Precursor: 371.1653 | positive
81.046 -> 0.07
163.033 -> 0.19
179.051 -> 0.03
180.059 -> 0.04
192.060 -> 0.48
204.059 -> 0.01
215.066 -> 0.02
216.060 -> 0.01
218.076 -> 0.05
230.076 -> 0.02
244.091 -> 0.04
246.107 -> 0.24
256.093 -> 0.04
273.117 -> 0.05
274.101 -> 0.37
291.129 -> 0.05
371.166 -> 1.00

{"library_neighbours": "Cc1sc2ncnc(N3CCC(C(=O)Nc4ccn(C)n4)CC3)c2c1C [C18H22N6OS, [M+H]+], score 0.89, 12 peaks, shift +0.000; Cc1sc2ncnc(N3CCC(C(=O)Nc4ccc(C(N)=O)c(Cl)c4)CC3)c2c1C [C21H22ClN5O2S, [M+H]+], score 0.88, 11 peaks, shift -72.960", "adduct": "[M+H]+", "candidate_formulas": "C14H24F6O4 (+0.4 ppm), C18H22N6OS (+1.2 ppm), C16H24FN4O3P (+2.8 ppm), C11H24F5N4O2P (+6.3 ppm); 83 CHNOPSFCl formulas within 10 ppm", "formula": "C18H22N6OS", "smiles": "c12ncnc(N3CCC(C(=O)NCc4c[nH]cn4)CC3)c1c(C)c(C)s2", "name": "1-{5,6-dimethylthieno[2,3-d]pyrimidin-4-yl}-N-[(1H-imidazol-4-yl)methyl]piperidine-4-carboxamide", "instrument": "Bruker timsTOF Pro 2", "collision_energy": "stepped 20/40/60 eV", "ccs": "182.8"}
